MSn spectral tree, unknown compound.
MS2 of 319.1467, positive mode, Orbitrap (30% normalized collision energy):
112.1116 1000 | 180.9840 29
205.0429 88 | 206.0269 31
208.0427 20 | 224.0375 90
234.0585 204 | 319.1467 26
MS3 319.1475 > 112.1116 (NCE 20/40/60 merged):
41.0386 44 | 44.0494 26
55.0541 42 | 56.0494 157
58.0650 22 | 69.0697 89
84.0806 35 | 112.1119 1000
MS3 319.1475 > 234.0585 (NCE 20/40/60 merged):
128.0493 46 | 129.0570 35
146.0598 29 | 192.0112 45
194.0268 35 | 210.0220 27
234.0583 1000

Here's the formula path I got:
C17H23N2O2S+ -(C10H9NO2S)-> C7H14N+
C17H23N2O2S+ -(C5H11N)-> C12H12NO2S+
Adduct	[M+H]+
Formula	C17H22N2O2S
Smiles	CC(CS(=O)(=O)c1cccc2cccnc12)N1CCCCC1
